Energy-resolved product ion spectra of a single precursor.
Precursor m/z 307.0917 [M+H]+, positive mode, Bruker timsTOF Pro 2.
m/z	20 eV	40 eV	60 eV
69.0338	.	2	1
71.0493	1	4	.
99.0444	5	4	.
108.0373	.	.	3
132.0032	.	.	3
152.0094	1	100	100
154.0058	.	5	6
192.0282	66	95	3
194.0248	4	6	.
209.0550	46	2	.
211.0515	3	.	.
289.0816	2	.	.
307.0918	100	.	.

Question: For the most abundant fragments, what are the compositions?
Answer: 209.0550 C10H10FN2S+; 192.0282 C10H7FNS+
Question: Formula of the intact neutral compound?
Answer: C15H15FN2O2S
Question: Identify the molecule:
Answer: N-{[4-(2-fluorophenyl)-1,3-thiazol-2-yl]methyl}oxolane-3-carboxamide
Question: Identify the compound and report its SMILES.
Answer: O=C(NCc1nc(-c2ccccc2F)cs1)C1CCOC1
